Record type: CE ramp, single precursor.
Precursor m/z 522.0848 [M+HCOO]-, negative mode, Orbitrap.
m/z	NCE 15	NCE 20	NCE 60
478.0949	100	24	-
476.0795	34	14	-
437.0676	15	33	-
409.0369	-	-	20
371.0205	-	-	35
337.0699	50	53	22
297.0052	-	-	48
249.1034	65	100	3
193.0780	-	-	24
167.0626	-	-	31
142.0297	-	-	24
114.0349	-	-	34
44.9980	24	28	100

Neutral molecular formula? C21H15F4N5O2S
Compound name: apalutamide
Compound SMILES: CNC(=O)c1ccc(N2C(=S)N(c3cnc(C#N)c(C(F)(F)F)c3)C(=O)C23CCC3)cc1F
